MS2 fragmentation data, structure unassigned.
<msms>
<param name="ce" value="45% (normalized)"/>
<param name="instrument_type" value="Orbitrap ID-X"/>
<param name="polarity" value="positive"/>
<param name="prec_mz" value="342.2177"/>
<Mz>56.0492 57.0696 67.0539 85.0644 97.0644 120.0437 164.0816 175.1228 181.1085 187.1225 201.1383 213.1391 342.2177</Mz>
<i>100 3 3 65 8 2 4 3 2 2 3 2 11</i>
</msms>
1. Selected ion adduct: [M+H]+
2. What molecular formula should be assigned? C20H27N3O2
3. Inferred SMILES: CC(C)(C)c1nc2ccccc2n1C1CN(C(=O)C2CCCCO2)C1
